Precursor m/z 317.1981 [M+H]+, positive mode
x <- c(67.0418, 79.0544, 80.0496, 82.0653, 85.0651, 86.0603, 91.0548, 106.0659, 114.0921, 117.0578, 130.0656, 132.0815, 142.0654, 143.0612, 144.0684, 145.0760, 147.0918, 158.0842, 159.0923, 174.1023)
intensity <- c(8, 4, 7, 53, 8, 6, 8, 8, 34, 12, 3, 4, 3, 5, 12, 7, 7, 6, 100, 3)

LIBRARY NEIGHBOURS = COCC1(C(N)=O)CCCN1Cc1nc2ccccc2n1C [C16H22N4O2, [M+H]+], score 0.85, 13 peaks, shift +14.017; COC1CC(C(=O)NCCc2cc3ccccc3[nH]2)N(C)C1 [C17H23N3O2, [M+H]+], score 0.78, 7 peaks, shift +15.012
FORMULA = C17H24N4O2
FRAGMENTS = 159.0923 C10H11N2+, 114.0921 C6H12NO+, 82.0653 C5H8N+
SMILES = COCC1(C(=O)NCc2nc3cc(C)ccc3n2C)CCCN1
NAME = N-[(1,5-dimethyl-1H-1,3-benzodiazol-2-yl)methyl]-2-(methoxymethyl)pyrrolidine-2-carboxamide
INSTRUMENT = Bruker timsTOF Pro 2
COLLISION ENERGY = 60 eV
CCS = 176.2
